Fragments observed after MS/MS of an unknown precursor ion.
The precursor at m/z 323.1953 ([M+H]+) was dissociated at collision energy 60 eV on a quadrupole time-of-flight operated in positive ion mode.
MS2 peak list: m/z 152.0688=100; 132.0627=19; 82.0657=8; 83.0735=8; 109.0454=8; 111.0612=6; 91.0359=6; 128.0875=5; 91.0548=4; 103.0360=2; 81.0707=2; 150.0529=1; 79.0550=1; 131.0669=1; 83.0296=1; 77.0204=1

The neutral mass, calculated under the [M+H]+ assumption, is 323.1953 - 1.0073 = 322.1880 Da.
Against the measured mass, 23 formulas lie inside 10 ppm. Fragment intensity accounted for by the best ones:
C15H28F2N2OS -3.2 ppm, 93%
C15H25F3N2O2 +3.8 ppm, 93%
C13H22N8O2 +4.5 ppm, 85%
C13H30N4OS2 +6.0 ppm, 88%
Tied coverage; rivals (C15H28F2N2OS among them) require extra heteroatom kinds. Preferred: C15H25F3N2O2, +3.8 ppm, RDBE 3.
Proposed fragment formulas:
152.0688 C6H9F3N+, loss of C9H17NO2
132.0627 C6H8F2N+, loss of C9H18FNO2
128.0875 C7H11FN+, loss of C8H15F2NO2
91.0359 C4H5F2+, loss of C11H21FN2O2
83.0735 C5H9N+, loss of C10H17F3NO2
82.0657 C5H8N+, loss of C10H18F3NO2
Bond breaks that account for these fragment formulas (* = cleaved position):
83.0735 *CC1(CN*)CC1
82.0657 *CC1(CN*)CC1
In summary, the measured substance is COCCC1(CNC(=O)N2CCC(C(F)(F)F)C2(C)C)CC1, of composition C15H25F3N2O2.
